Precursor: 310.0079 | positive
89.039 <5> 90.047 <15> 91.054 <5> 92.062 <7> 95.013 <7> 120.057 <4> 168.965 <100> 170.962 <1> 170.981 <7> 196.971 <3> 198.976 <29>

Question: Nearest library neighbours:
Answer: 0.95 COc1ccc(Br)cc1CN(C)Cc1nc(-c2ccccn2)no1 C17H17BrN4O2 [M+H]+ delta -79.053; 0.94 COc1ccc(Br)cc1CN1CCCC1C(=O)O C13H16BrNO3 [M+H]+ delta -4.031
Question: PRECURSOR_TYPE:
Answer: [M+H]+
Question: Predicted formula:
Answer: C13H12BrNO3
Question: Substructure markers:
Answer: 91.054 = benzyl/tropylium
Question: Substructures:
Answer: amide, methoxy, benzene ring, furan, aryl bromide
Question: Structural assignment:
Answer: COc1ccc(Br)cc1CNC(=O)c1ccco1
Question: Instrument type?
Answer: Bruker timsTOF Pro 2
Question: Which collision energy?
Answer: 40 eV
